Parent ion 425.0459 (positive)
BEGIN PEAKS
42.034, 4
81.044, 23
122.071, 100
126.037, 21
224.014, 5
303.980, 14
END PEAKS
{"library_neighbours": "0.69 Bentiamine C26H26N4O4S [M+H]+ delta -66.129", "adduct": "[M]+", "formula": "C12H19N4O7P2S+", "np_class": "Alkaloids > Nicotinic acid alkaloids", "smiles": "Cc1ncc(C[n+]2csc(CCOP(=O)(O)OP(=O)(O)O)c2C)c(N)n1", "name": "thiamine diphosphate", "instrument": "Orbitrap ID-X", "collision_energy": "stepped or merged NCE 20/30/60"}
